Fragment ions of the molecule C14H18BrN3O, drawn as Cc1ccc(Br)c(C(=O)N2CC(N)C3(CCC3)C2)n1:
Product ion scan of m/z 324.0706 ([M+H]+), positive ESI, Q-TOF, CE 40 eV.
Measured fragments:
81.0703(5),90.0342(5),91.0423(4),110.0971(7),142.9496(5),169.9605(100),187.9710(9),197.9556(18)
